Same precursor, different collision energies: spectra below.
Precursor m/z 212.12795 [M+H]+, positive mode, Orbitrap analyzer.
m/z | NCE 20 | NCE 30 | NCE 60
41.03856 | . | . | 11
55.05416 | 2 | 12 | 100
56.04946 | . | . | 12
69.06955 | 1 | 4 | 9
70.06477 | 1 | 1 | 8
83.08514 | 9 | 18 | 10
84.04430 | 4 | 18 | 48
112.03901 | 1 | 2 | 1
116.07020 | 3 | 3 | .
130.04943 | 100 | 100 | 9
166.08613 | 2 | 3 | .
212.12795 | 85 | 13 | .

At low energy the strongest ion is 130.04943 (C5H8NO3+), but at high energy 55.05416 (C4H7+) outgrows it.
Fragmentation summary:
130.04943 C5H8NO3+, 84.04430 C4H6NO+, 83.08514 C6H11+, 56.04946 C3H6N+, 55.05416 C4H7+, 41.03856 C3H5+
Q: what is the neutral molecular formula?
C11H17NO3
Assigned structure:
O=C(O)C1CC(=O)N(C2CCCCC2)C1
Name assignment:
1-cyclohexyl-5-oxopyrrolidine-3-carboxylic acid
